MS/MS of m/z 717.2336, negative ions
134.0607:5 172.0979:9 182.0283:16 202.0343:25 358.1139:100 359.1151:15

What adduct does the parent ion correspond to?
[2M-H]-
Candidate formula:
C16H22FNO5S
The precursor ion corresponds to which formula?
C32H43F2N2O10S2-
Which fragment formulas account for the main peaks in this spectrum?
202.0343 C8H9FNO2S-; 182.0283 C8H8NO2S-; 172.0979 C8H14NO3-; 134.0607 C8H8NO-
Output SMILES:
Cc1ccc(CS(=O)(=O)NCC(C(=O)O)C2CCOCC2)c(F)c1
Instrument:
Bruker timsTOF Pro 2
Energy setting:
stepped 20/40/60 eV
CCS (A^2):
247.5
